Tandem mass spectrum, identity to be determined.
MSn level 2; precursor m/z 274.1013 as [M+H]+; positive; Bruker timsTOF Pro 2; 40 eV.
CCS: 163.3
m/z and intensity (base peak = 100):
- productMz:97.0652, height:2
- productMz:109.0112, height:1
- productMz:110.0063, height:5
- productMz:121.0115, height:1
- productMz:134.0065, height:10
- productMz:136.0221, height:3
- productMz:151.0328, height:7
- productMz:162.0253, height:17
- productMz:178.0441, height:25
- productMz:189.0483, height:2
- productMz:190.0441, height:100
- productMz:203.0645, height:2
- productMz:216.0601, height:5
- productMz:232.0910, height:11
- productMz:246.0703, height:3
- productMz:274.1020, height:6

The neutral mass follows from [M+H]+ as 274.1013 - 1.0073 = 273.0940 Da.
formula_candidates=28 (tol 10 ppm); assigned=C14H15N3OS; error=+1.6 ppm; rdbe=9
Interpreting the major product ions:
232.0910 C12H14N3S+, loss of C2H2O
216.0601 C11H10N3S+, loss of C3H6O
190.0441 C9H8N3S+, loss of C5H8O
178.0441 C8H8N3S+, loss of C6H8O
162.0253 C8H6N2S+, loss of C6H10NO
The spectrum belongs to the C14H15N3OS compound OC12CC1CCN(c1cc(-c3cccs3)ncn1)C2.
